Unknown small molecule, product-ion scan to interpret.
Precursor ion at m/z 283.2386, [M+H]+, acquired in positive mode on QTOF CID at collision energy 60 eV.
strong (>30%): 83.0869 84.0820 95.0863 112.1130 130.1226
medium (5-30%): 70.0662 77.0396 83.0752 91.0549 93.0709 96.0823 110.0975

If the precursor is [M+H]+, then M = 283.2386 - 1.0073 = 282.2313 Da.
A 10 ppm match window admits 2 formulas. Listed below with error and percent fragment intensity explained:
C16H30N2O2 +2.1 ppm, 92%
C9H27FN8O +7.6 ppm, 12%
Peak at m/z 83.0752: consistent with C5H9N+ from C16H30N2O2, impossible for C9H27FN8O.
Fragment-based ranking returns C16H30N2O2; error = +2.1 ppm, RDBE = 3.
Peak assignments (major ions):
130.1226 C7H16NO+, loss of C9H15NO
112.1130 C7H14N+, loss of C9H17NO2
95.0863 C7H11+, loss of C9H20N2O2
84.0820 C5H10N+, loss of C11H21NO2
83.0869 C6H11+, loss of C10H20N2O2
Annotation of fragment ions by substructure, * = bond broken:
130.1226 *N1CCCC(CO)CC1
112.1130 *CC1CCCN(*)CC1
95.0863 *C1CCCCCC1
83.0869 *CCCCCC*
The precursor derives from N-(cycloheptylmethyl)-4-(hydroxymethyl)azepane-1-carboxamide (C16H30N2O2), SMILES O=C(NCC1CCCCCC1)N1CCCC(CO)CC1.
Some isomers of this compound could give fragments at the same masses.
